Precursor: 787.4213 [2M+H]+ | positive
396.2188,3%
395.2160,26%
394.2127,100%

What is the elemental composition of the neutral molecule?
C23H27N3O3
Major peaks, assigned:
394.2127 C23H28N3O3+
MS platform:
Bruker timsTOF Pro 2
Energy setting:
20 eV
Collision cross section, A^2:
272.9
